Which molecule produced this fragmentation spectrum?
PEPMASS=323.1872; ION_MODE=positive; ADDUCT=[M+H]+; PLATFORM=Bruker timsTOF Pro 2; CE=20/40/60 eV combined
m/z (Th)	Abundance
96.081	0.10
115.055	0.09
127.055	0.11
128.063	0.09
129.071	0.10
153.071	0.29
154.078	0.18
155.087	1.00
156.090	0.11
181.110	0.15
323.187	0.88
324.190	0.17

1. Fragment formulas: 155.087 C12H11+, 154.078 C12H10+, 153.071 C12H9+
2. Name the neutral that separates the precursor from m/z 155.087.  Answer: C7H12N4O
3. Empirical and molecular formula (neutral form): C19H22N4O
4. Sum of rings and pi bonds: 11
5. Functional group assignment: alcohol, tertiary amine, benzene ring, pyrrolidine
6. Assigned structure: OC1(Cn2ccnn2)CCN(CCc2ccc3ccccc3c2)C1
